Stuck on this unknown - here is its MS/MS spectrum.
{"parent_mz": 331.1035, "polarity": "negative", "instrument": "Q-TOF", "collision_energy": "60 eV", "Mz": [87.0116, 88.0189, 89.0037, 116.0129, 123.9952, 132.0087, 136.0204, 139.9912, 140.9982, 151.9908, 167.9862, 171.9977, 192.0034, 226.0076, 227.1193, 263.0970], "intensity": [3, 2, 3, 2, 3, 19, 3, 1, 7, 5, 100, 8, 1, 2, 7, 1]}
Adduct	[M-H]-
Neutral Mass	332.1103
Formula	C15H19ClF2N2O2
Groups	amide, tertiary amine, benzene ring, piperidine, aryl chloride
Smiles	CC1CC(C(=O)Nc2ccc(OC(F)F)c(Cl)c2)CCN1C
